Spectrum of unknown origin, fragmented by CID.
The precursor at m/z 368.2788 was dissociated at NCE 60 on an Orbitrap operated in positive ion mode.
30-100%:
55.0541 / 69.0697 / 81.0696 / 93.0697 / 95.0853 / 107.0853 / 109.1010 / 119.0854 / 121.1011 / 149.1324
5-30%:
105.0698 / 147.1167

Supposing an [M+NH4]+ ion, M works out to 368.2788 - 18.0338 = 350.2450 Da.
For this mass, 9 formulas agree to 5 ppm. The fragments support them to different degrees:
C22H35FS +1.8 ppm, 100%
C21H34O4 -2.1 ppm, 100%
C12H28F2N10 -4.8 ppm, 38%
Rather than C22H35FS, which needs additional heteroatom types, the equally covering C21H34O4 is selected (-2.1 ppm, RDBE 5).
Major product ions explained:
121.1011 C9H13+, loss of C12H25NO4
107.0853 C8H11+, loss of C13H27NO4
95.0853 C7H11+, loss of C14H27NO4
93.0697 C7H9+, loss of C14H29NO4
81.0696 C6H9+, loss of C15H29NO4
69.0697 C5H9+, loss of C16H29NO4
55.0541 C4H7+, loss of C17H31NO4
Pieces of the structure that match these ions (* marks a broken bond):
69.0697 *CCC(C)C*
Final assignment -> 1-Naphthalenepentanoic acid, decahydro-5-(methoxycarbonyl)-beta,5,8a-trimethyl-2-methylene-, C21H34O4, C=C1CCC2C(C)(C(=O)OC)CCCC2(C)C1CCC(C)CC(=O)O
Genus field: Pinus
